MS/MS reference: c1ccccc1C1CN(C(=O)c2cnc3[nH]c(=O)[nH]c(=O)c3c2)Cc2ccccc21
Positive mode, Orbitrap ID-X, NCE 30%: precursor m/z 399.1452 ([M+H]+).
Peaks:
91.0542[6.0] [C7H7+]; 115.0542[4.4] [C9H7+]; 178.0779[2.5] [C14H10+]; 190.0247[100.0] [C8H4N3O3+]; 193.1012[36.4] [C15H13+]; 208.1122[8.2] [C15H14N+]; 210.1279[11.5] [C15H16N+]; 399.1447[2.4] [C23H19N4O3+]
